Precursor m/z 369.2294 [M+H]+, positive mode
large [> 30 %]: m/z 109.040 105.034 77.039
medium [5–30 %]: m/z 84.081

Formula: C21H28N4O2
Fragments: 109.040 C5H5N2O+; 105.034 C7H5O+; 84.081 C5H10N+; 77.039 C6H5+
Smiles: Cc1cc(C(=O)N2CCC(NC(=O)c3ccccc3)CC2)nn1C(C)(C)C
Instrument: Bruker timsTOF Pro 2
Collision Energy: 60 eV
Ccs: 197.5
